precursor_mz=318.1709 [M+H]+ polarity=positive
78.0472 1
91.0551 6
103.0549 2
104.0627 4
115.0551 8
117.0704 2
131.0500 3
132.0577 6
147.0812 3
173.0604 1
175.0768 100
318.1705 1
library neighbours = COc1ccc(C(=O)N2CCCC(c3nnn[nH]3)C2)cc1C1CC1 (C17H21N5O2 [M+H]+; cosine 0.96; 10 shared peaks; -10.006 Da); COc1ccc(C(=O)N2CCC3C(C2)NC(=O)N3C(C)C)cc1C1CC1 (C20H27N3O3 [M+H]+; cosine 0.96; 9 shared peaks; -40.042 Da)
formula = C18H23NO4
fragments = 175.0768 C11H11O2+, 115.0551 C9H7+, 91.0551 C7H7+
diagnostic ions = 91.0551 = benzyl/tropylium
rdbe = 8
smiles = CCOC(=O)C1CCCN1C(=O)c1ccc(OC)c(C2CC2)c1
instrument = Bruker timsTOF Pro 2
collision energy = stepped 20/40/60 eV
ccs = 179.4
